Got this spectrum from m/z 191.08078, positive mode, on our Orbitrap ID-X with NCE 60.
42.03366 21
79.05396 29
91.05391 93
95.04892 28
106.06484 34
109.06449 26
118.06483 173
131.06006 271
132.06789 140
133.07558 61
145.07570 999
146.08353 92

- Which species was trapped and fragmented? [M+H]+
- Which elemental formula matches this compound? C10H10N2O2
- What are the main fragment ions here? 145.07570 C9H9N2+, 132.06789 C8H8N2+, 131.06006 C8H7N2+
- Calculate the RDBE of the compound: 7
- Molecular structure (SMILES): Cc1ccc2c(c1)ncn2CC(=O)O
